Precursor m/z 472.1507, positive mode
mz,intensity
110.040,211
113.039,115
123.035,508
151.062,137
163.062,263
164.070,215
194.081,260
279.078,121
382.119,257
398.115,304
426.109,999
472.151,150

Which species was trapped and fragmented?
[M+H]+
exact_mass_neutral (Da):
471.1442
Molecular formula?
C23H22FN3O7
For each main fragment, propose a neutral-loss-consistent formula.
426.109 C21H17FN3O6+; 398.115 C20H17FN3O5+; 382.119 C20H17FN3O4+; 194.081 C10H12NO3+; 163.062 C9H9NO2+
Which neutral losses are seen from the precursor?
C2H6O (ethanol) to 426.109
Give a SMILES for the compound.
CCOC(=O)c1nn(-c2ccc(F)cc2)c(=O)cc1OCC(=O)Nc1ccc(OC)cc1OC
MS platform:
Orbitrap ID-X
Energy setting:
stepped or merged NCE 20/30/60
